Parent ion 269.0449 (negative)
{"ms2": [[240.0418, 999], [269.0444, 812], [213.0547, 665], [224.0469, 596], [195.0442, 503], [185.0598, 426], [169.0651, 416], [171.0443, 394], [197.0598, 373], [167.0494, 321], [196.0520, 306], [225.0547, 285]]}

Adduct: [M-H]-
Neutral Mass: 270.0528
Formula: C15H10O5
Precursor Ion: C15H9O5-
Fragments: 225.0547 C14H9O3-; 224.0469 C14H8O3-
Class: Isoflavonoids
Np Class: Shikimates and Phenylpropanoids > Isoflavonoids
Groups: phenol; benzene ring
Name: 6,7,4'-Trihydroxyisoflavone
Smiles: c1cc(O)ccc1-c1coc2cc(O)c(O)cc2c1=O
Instrument: Orbitrap ID-X
Collision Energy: NCE 60
